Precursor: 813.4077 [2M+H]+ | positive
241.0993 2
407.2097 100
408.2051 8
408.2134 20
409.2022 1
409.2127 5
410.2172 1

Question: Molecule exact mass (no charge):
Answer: 406.2005
Question: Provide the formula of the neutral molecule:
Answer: C23H26N4O3
Question: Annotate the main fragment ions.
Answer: 407.2097 C23H27N4O3+
Question: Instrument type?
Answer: Bruker timsTOF Pro 2
Question: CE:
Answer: 40 eV
Question: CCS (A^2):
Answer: 272.4
